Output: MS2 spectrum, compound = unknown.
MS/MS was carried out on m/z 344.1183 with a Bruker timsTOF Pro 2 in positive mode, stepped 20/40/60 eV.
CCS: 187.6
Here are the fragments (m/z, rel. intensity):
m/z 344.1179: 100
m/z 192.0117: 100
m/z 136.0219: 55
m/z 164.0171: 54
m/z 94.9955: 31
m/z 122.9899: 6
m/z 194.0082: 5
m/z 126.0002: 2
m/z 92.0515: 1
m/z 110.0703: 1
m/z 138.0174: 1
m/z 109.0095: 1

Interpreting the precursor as [M+H]+ gives M = 344.1183 - 1.0073, i.e. 343.1110 Da.
73 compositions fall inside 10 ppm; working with C16H17N5O2S (+2.1 ppm; RDBE 11).
Interpretation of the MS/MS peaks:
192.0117 C9H6NO2S+, loss of C7H12N4
164.0171 C8H6NOS+, loss of C8H12N4O
136.0219 C7H6NS+, loss of C9H12N4O2
We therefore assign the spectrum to CCc1nnc2n1CCN(C(=O)c1coc(-c3csc(C)n3)c1)C2, a compound of formula C16H17N5O2S.
